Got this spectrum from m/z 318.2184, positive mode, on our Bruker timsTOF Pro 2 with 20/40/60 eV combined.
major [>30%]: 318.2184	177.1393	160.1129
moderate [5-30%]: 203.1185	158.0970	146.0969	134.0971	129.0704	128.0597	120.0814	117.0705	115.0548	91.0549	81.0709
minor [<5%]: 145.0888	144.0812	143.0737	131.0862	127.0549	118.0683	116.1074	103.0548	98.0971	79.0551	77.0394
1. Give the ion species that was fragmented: [M+H]+
2. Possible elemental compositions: C18H27N3O2 (+2.5 ppm), C17H32ClNO2 (-3.3 ppm), C8H25F2N9O2 (+3.8 ppm), C13H28ClN7 (+5.2 ppm); 12 CHNOPSFCl formulas within 10 ppm
3. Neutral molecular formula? C18H27N3O2
4. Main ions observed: 203.1185 C12H15N2O+, 177.1393 C11H17N2+, 160.1129 C11H14N+, 134.0971 C9H12N+, 117.0705 C9H9+
5. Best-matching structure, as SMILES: CN1CCC(NC(=O)NC2CCCCC2O)C1c1ccccc1
6. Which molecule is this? 1-(2-hydroxycyclohexyl)-3-(1-methyl-2-phenylpyrrolidin-3-yl)urea
